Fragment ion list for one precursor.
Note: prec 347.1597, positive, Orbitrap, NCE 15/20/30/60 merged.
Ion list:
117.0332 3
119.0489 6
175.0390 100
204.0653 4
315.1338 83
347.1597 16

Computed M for [M+H]+: 347.1597 - 1.0073 = 346.1524
Filtering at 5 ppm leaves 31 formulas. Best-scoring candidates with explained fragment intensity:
C16H24F2N2O2S -0.7 ppm, 100%
C18H22N2O5 -1.3 ppm, 100%
C9H24FN6O5P -1.6 ppm, 95%
C10H24ClFN6O4 -2.1 ppm, 95%
C9H21F3N8OS +3.8 ppm, 53%
Fragment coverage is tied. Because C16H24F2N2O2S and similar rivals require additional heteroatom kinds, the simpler C18H22N2O5 is chosen (-1.3 ppm; RDBE 9).
Observed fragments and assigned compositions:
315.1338 C17H19N2O4+, loss of methanol (CH4O)
204.0653 C11H10NO3+, loss of C7H13NO2
175.0390 C10H7O3+, loss of C8H16N2O2
119.0489 C8H7O+, loss of C10H16N2O4
Bond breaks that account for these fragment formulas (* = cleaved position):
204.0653 *CNC(=O)c1cc2cccc(OC)c2o1
175.0390 *C(=O)c1cc2cccc(OC)c2o1
119.0489 *c1cc2cccc(*)c2o1
Taken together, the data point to C(=O)(NCC1CCN(C(=O)OC)CC1)c1cc2cccc(OC)c2o1 (C18H22N2O5).
